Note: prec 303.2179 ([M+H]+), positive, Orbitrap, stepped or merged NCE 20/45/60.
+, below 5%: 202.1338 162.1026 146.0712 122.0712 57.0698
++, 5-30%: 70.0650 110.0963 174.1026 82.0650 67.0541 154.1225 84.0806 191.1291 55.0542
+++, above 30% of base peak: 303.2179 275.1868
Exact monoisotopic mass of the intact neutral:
302.2107
Ion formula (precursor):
C17H27N4O+
Dominant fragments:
275.1868 C15H23N4O+; 174.1026 C10H12N3+; 154.1225 C9H16NO+; 110.0963 C7H12N+; 84.0806 C5H10N+; 82.0650 C5H8N+; 70.0650 C4H8N+; 67.0541 C5H7+
m/z 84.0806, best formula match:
C5H10N+
What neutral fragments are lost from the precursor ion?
C2H4 (ethylene) to 275.1868
Indicative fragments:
70.0650 = pyrrolinium (proline/pyrrolidine immonium)
Write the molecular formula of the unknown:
C17H26N4O
RDB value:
7
What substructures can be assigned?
tertiary amine; aniline nitrogen; pyrrolidine; pyrimidine
Top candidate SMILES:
c1nc(NC2CCN(C3CCOCC3)C2)cc(C2CCC2)n1
